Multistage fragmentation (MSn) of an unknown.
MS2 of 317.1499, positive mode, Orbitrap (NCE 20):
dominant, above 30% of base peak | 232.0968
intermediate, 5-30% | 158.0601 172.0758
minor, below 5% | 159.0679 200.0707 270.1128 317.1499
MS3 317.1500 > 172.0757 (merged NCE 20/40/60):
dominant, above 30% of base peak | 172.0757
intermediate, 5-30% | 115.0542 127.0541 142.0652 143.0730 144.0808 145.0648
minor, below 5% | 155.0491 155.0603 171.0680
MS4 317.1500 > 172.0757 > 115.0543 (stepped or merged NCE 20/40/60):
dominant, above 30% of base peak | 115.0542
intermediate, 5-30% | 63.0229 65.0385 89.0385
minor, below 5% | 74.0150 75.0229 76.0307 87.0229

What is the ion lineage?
C17H21N2O4+ -(C6H11NO3)-> C11H10NO+ -(C2H3NO)-> C9H7+
{"adduct": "[M+H]+", "formula": "C17H20N2O4", "name": "methyl 2-{[4-(3-amino-2-methylpropanamido)naphthalen-1-yl]oxy}acetate", "smiles": "COC(=O)COc1ccc(NC(=O)C(C)CN)c2ccccc12"}
